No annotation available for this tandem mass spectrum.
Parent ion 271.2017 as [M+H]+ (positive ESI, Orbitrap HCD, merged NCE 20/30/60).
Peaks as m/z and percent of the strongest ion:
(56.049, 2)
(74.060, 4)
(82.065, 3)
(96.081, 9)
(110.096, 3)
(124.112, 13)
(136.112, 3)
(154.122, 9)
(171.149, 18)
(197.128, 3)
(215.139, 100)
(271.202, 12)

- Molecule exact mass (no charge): 270.1943
- Note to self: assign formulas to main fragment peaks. 215.139 C10H19N2O3+, 171.149 C9H19N2O+, 124.112 C8H14N+
- Deduce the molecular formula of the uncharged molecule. C14H26N2O3
- Molecular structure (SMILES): C1CNCCC12COC(C)C2NC(=O)OC(C)(C)C
